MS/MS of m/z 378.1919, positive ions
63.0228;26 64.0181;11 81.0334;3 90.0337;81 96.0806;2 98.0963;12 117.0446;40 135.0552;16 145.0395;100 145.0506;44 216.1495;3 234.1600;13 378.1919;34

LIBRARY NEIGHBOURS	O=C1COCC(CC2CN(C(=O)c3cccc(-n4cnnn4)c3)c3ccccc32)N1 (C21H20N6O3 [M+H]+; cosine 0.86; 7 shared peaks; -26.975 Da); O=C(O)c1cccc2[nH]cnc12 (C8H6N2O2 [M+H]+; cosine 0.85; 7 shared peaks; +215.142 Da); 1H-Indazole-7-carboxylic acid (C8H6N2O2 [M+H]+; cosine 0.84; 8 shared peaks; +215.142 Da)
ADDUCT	[M+H]+
CANDIDATE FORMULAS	C21H23N5O2 (-1.5 ppm), C10H28FN7O5S (-2.8 ppm), C17H32Cl2F3N (-4.7 ppm); 31 CHNOPSFCl formulas within 5 ppm
FORMULA	C21H23N5O2
FRAGMENTS	145.0395 C8H5N2O+, 117.0446 C7H5N2+, 90.0337 C6H4N+
SMILES	O=C(c1ccc2nc[nH]c2c1)N1CCC(Cn2nc3c(cc2=O)CCC3)CC1
INSTRUMENT	Orbitrap ID-X, MSn scans merged into one pseudo-MS2
COLLISION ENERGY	NCE 20/30/40/60 merged
